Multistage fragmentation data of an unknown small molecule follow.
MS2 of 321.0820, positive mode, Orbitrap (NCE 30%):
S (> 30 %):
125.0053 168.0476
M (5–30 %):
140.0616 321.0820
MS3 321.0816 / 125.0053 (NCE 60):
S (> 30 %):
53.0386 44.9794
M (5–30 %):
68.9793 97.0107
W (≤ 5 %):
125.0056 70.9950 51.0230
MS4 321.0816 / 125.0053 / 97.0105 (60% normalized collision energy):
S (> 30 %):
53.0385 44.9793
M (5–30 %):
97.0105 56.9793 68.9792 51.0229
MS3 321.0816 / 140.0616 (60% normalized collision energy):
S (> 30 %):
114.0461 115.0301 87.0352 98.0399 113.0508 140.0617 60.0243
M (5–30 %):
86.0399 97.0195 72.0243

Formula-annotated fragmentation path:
C14H14FN4O2S+, minus C8H9FN4O gives C6H5OS+, minus CO gives C5H5S+
C14H14FN4O2S+, minus C8H7NO2S gives C6H7FN3+
Which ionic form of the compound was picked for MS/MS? [M+H]+
From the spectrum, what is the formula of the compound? C14H13FN4O2S
Tentative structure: Cc1csc(C(=O)N2CCN(c3ncc(F)cn3)C(=O)C2)c1
